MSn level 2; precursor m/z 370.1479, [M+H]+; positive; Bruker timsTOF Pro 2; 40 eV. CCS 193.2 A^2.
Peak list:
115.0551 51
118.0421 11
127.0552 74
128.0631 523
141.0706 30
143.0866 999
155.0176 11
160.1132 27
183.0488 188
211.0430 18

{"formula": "C21H23NO3S", "groups": "amide; benzene ring; piperidine", "smiles": "CCS(=O)(=O)c1cccc(CC(=O)N2CC3CCC2c2ccccc23)c1"}
